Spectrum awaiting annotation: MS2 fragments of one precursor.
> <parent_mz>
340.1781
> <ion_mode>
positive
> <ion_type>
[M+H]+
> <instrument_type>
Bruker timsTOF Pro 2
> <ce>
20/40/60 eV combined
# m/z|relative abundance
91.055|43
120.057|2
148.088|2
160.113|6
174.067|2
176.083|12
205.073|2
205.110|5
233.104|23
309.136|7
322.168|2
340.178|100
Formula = C18H21N5O2
Smiles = CNC(=O)c1ccc(NC2CCCN(Cc3ccccc3)C2=O)nn1
